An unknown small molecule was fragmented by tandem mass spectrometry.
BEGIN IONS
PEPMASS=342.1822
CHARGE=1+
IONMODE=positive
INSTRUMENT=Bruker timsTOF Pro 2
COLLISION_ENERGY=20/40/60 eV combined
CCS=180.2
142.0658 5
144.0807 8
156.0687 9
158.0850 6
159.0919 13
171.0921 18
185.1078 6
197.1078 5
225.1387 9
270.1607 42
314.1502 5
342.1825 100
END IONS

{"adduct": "[M+H]+", "neutral_mass": "341.1739", "precursor_ion": "C19H24N3O3+", "fragments": "270.1607 C16H20N3O+; 225.1387 C15H17N2+; 171.0921 C11H11N2+; 156.0687 C10H8N2+; 144.0807 C10H10N+", "formula": "C19H23N3O3", "rdbe": "10", "groups": "ester; amide; aniline nitrogen; benzene ring; pyridine; piperidine", "smiles": "CCOC(=O)c1cnc2ccc(C)cc2c1N1CCCC(C(N)=O)C1"}
